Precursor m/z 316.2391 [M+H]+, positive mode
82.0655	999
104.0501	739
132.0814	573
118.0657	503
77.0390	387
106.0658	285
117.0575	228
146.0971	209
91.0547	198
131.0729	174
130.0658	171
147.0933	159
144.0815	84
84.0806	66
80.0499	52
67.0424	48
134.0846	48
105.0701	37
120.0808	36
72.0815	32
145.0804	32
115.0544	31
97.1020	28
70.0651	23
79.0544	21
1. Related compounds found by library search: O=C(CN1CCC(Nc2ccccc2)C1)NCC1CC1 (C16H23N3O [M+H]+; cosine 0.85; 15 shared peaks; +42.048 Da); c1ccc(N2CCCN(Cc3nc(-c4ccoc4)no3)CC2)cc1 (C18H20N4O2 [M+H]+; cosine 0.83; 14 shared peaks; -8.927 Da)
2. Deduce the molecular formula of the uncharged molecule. C19H29N3O
3. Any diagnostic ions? 77.0390 = phenyl
4. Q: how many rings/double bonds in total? 7
5. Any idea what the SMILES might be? O=C(CN1CCC(Nc2ccccc2)C1)NCC1CCCCC1
6. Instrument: Bruker timsTOF Pro 2
7. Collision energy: 60 eV
8. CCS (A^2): 185.8
